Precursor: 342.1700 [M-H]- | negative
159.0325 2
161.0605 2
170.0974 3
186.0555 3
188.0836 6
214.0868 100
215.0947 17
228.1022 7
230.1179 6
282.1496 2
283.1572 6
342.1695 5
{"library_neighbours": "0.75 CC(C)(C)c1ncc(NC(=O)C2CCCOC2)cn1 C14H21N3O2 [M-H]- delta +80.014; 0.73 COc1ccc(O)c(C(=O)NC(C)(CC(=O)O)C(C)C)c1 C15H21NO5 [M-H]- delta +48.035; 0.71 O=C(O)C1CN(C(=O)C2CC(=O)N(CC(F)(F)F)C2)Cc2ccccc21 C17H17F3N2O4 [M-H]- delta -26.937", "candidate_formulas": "C13H22FN7O3 (+1.3 ppm), C20H25NO4 (-3.2 ppm), C14H30ClNO6 (+3.2 ppm); 18 CHNOPSFCl formulas within 5 ppm", "formula": "C20H25NO4", "precursor_ion": "C20H24NO4-", "fragments": "228.1022 C14H14NO2-; 215.0947 C13H13NO2-; 214.0868 C13H12NO2-", "class": "Anisoles", "smiles": "COc1ccc(C2(C#N)CCC(C(=O)O)CC2)cc1OC1CCCC1", "name": "Cilomilast", "instrument": "Orbitrap ID-X", "collision_energy": "NCE 45"}
